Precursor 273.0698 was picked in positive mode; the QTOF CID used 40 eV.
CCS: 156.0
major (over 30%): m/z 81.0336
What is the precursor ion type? [M+H]+. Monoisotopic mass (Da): 272.0619. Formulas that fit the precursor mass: C6H14ClFN6OS (+1.1 ppm), C14H12N2O2S (+2.1 ppm), C6H8F4N6O2 (-7.2 ppm); 39 CHNOPSFCl formulas within 10 ppm. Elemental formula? C14H12N2O2S. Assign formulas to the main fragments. 81.0336 C5H5O+. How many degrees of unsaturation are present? 10. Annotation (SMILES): o1cccc1Cn1c(SC)nc2ccccc2c1=O. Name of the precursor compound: 3-[(furan-2-yl)methyl]-2-(methylsulfanyl)-3,4-dihydroquinazolin-4-one.
